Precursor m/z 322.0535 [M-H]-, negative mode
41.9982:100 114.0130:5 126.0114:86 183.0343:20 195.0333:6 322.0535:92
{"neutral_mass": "323.0608", "formula": "C13H14ClN5OS", "fragments": "195.0333 C9H8ClN2O-; 183.0343 C6H7N4OS-; 126.0114 C6H5ClN-; 114.0130 C3H4N3S-; 41.9982 CNO-", "diagnostic_ions": "41.9982 = cyanate", "smiles": "Cc1nnc(N2CC(NC(=O)Nc3cccc(Cl)c3)C2)s1", "instrument": "Orbitrap ID-X", "collision_energy": "NCE 20%"}
